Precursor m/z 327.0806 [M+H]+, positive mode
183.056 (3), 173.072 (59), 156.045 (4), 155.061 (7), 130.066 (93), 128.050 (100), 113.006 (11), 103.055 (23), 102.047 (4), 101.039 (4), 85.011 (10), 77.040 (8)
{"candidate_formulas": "C25H10O (+0.5 ppm), C14H21ClF2S2 (-2.5 ppm), C17H14N2O3S (+2.5 ppm), C9H18F4N2O2S2 (-3.9 ppm); 87 CHNOPSFCl formulas within 10 ppm", "formula": "C17H14N2O3S", "precursor_ion": "C17H15N2O3S+", "diagnostic_ions": "77.040 = phenyl", "smiles": "O=C(O)CC(NC(=O)c1cncc2ccccc12)c1cccs1", "instrument": "Bruker timsTOF Pro 2", "collision_energy": "60 eV", "ccs": "175.6"}
